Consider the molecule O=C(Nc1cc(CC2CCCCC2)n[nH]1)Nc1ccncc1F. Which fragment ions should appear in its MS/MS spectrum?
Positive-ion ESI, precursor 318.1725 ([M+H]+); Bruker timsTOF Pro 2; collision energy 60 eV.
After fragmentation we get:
+++ (above 30% of base peak) | 113.051 [C5H6FN2+]	139.031 [C6H4FN2O+]
++ (5-30%) | 84.056 [C3H6N3+]	96.025 [C5H3FN+]	96.056 [C4H6N3+]	97.064	122.035 [C5H4N3O+]	180.150 [C10H18N3+]
CCS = 185.3
